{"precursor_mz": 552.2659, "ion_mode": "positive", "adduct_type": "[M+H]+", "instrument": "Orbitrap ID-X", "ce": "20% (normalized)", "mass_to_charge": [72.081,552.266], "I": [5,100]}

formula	C31H39Cl2N5
fragments	72.081 C4H10N+
smiles	c1c(Cl)ccc2c(NCCCCCCN(C)CCCCCCNc3ccnc4cc(Cl)ccc34)ccnc12
